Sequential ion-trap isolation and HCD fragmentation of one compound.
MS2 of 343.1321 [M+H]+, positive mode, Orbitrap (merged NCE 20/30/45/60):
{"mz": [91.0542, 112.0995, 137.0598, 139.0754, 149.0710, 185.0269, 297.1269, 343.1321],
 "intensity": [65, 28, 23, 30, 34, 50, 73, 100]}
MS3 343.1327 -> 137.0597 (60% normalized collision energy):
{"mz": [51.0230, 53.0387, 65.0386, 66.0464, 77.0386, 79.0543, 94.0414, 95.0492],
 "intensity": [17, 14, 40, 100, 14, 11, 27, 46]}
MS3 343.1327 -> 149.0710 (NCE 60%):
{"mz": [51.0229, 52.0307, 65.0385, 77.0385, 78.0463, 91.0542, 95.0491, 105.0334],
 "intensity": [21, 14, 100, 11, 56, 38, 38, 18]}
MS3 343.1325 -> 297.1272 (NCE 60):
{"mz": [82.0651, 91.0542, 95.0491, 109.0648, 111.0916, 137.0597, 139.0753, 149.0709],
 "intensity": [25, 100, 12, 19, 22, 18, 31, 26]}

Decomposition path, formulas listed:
C15H23N2O5S+ -(CH2O2)-> C14H21N2O3S+
formula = C15H22N2O5S
smiles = COc1ccc(S(=O)(=O)N2CCCN(CC(=O)O)CC2)cc1C
